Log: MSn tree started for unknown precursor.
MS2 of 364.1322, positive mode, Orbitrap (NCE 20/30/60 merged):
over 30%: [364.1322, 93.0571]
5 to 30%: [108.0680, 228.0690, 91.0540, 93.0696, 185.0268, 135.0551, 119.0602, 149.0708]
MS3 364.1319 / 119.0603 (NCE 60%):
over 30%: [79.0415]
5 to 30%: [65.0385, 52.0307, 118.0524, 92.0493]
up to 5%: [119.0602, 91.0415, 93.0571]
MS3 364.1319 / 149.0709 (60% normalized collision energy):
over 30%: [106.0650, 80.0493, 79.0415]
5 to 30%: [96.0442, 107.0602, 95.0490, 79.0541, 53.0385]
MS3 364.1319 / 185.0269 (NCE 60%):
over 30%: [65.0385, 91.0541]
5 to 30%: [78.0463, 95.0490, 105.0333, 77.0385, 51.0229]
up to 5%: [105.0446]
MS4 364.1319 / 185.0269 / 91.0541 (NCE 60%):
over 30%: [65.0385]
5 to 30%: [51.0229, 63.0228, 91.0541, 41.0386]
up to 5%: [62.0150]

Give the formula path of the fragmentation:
C17H22N3O4S+, minus C10H15NO4S gives C7H7N2+
C17H22N3O4S+, minus C9H13NO3S gives C8H9N2O+
C17H22N3O4S+, minus C9H13N3O gives C8H9O3S+, minus CH2O3S gives C7H7+
{"adduct": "[M+H]+", "formula": "C17H21N3O4S", "smiles": "COc1ccc(C)cc1S(=O)(=O)N(C)CC(=O)NCc1ccncc1"}
